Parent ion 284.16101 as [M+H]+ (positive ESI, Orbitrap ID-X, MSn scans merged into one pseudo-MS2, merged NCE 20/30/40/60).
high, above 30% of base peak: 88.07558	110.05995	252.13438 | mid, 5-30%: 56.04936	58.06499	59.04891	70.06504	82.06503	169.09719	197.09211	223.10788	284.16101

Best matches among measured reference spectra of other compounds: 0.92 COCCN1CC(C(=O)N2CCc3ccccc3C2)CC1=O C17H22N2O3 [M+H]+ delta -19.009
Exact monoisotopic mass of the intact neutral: 283.1532
Which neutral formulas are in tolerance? C13H21N3O4 (+1.9 ppm), C11H23F2N3OS (+2.6 ppm), C14H17N7 (-2.9 ppm), C11H26NO5P (-4.0 ppm), C12H26ClNO4 (-4.6 ppm); 9 CHNOPSFCl formulas within 5 ppm
Identify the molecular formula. C13H21N3O4
Q: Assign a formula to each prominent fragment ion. 252.13438 C12H18N3O3+, 197.09211 C9H13N2O3+, 110.05995 C6H8NO+, 88.07558 C4H10NO+, 82.06503 C5H8N+
What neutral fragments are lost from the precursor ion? CH4O (methanol) to 252.13438
What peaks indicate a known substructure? 70.06504 = pyrrolinium (proline/pyrrolidine immonium)
Structure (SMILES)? O=C(C1CC(=O)N(CCOC)C1)N1CCCNC(=O)C1
